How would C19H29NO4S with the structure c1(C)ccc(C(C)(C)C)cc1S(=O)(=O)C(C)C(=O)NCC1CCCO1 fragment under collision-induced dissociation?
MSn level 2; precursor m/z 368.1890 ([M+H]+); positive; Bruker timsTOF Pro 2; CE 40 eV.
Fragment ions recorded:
- ABUNDANT: 84.057, 85.065, 147.117, 175.114
- LESS ABUNDANT: 102.092, 119.086, 203.143, 211.079
CCS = 191.8
